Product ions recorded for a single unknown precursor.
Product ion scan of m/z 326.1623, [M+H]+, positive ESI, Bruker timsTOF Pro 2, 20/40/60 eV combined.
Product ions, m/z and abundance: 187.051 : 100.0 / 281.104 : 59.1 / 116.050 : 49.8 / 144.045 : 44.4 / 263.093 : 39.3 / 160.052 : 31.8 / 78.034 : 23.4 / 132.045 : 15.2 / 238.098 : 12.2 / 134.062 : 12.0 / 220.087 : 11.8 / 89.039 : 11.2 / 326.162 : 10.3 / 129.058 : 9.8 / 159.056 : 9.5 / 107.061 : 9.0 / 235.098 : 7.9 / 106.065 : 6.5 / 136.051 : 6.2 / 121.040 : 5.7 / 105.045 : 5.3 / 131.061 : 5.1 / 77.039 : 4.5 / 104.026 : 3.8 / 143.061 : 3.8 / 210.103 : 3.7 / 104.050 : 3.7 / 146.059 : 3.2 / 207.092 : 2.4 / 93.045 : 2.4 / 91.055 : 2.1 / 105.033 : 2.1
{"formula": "C17H19N5O2", "smiles": "CN(C)C(=O)c1ccccc1NCCn1nc2ccccn2c1=O"}
